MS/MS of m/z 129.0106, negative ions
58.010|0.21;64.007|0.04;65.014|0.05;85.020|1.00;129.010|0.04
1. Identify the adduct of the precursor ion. [M-H]-
2. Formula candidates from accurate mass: C4H3FN2O2 (+0.2 ppm), C5H7O2P (-3.8 ppm)
3. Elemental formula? C4H3FN2O2
4. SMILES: O=C(O)c1[nH]ncc1F
5. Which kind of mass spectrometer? Orbitrap ID-X
6. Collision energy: stepped or merged NCE 15/20/60
